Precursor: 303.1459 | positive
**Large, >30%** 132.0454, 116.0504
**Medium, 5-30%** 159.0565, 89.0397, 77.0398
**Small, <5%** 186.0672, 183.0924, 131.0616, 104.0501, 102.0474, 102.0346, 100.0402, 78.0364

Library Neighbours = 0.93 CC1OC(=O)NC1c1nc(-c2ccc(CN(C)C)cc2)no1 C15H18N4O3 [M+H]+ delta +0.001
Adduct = [M+H]+
Neutral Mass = 302.1379
Candidate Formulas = C15H18N4O3 (+2.4 ppm), C15H26O2S2 (+4.0 ppm), C14H22O7 (+6.9 ppm), C10H24F2N4S2 (-8.0 ppm); 32 CHNOPSFCl formulas within 10 ppm
Formula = C15H18N4O3
Fragments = 116.0504 C8H6N+; 89.0397 C7H5+; 77.0398 C6H5+
Diagnostic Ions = 77.0398 = phenyl
Rdbe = 9
Smiles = CN(C)Cc1ccc(-c2noc(C3CCOC(=O)N3)n2)cc1
Instrument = Bruker timsTOF Pro 2
Collision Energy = 60 eV
Ccs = 185.8
